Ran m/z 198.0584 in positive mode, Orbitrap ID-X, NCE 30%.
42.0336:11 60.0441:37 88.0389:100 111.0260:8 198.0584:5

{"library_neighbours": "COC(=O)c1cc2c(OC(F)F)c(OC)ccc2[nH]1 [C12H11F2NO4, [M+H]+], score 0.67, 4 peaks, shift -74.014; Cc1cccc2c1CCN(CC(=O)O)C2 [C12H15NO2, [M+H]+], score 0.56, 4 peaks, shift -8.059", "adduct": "[M+H]+", "formula": "C9H11NO2S", "precursor_ion": "C9H12NO2S+", "fragments": "111.0260 C6H7S+, 88.0389 C3H6NO2+, 60.0441 C2H6NO+, 42.0336 C2H4N+", "rdbe": "5", "smiles": "O=C(O)CN1CCc2sccc2C1"}
